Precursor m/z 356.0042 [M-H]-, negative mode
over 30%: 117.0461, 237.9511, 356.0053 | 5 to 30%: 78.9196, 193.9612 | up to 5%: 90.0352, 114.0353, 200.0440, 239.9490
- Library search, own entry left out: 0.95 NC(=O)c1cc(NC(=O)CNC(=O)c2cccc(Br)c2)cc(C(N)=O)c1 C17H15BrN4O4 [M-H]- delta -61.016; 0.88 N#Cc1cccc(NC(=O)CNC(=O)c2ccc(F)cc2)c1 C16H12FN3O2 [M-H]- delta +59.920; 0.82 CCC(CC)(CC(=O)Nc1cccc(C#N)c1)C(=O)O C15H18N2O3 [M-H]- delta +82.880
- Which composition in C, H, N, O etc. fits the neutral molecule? C16H12BrN3O2
- Which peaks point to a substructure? 78.9196 = bromide
- Structure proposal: N#Cc1cccc(NC(=O)CNC(=O)c2cccc(Br)c2)c1
- Instrument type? Bruker timsTOF Pro 2
- Energy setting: stepped 20/40/60 eV
- CCS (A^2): 178.3
